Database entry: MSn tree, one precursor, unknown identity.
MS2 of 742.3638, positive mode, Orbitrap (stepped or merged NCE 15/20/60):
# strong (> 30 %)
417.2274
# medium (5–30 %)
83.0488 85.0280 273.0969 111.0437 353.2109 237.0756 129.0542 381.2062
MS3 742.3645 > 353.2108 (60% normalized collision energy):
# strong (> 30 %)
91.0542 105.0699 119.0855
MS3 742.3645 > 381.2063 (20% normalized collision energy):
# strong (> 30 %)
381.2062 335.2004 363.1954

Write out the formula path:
C36H56NO15+ -(C13H27NO12)-> C23H29O3+
C36H56NO15+ -(C12H27NO11)-> C24H29O4+
Q: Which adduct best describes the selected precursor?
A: [M+NH4]+
Q: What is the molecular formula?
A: C36H52O15
Q: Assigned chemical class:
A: Lipids and lipid-like molecules > Steroids and steroid derivatives > Steroid lactones
Q: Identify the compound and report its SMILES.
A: CC1OC(OC2CCC3(C=O)C4CCC5(C)C(c6ccc(=O)oc6)CCC5(O)C4CCC3(O)C2)C(O)C(O)C1OC1OC(CO)C(O)C(O)C1O
Q: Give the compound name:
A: Hellebrin
